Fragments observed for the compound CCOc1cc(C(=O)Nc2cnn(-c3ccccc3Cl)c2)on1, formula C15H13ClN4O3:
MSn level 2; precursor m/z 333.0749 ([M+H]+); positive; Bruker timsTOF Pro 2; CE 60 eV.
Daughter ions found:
big peaks (>30%): 84.009 111.000 112.004 131.061 132.069 138.011 158.072 | mid-size peaks (5-30%): 75.024 104.050 117.058 123.000 130.053 142.053 150.011 157.064 165.022 177.022
Ion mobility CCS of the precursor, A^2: 182.3
